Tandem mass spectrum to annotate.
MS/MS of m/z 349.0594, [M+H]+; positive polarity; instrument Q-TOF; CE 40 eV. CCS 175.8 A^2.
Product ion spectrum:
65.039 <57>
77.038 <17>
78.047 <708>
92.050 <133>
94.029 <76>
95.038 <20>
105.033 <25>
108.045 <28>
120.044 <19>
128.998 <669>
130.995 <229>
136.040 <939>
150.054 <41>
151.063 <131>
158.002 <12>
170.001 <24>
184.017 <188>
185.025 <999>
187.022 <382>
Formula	C16H13ClN2O5
Smiles	O=C(Cc1ccccc1[N+](=O)[O-])Nc1cc2c(cc1Cl)OCCO2
Name	N-(7-chloro-2,3-dihydro-1,4-benzodioxin-6-yl)-2-(2-nitrophenyl)acetamide
